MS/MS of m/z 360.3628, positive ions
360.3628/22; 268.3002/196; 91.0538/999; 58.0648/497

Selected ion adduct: [M]+
Neutral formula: C25H46N+
Annotate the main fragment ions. 268.3002 C18H38N+, 91.0538 C7H7+, 58.0648 C3H8N+
Structure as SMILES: c1cccc(C[N+](C)(C)CCCCCCCCCCCCCCCC)c1
So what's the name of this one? Cetalkonium
Which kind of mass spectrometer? Orbitrap ID-X
CE: NCE 45%
